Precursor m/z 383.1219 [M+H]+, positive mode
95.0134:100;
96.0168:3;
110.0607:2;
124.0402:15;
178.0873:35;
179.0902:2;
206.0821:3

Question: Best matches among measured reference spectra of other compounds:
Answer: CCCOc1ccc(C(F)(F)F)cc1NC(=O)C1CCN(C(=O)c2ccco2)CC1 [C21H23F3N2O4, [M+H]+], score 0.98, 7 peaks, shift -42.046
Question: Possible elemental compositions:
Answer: C18H17F3N2O4 (+1.5 ppm), C14H22ClF2N4O2P (+2.4 ppm), C14H19FN8S2 (-3.1 ppm), C18H23ClN2O3S (+7.4 ppm); 152 CHNOPSFCl formulas within 10 ppm
Question: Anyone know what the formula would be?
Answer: C18H17F3N2O4
Question: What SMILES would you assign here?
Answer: O=C(Nc1ccccc1OC(F)(F)F)C1CCN(C(=O)c2ccco2)CC1
Question: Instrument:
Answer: Bruker timsTOF Pro 2
Question: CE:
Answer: 40 eV
Question: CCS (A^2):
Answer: 182.2
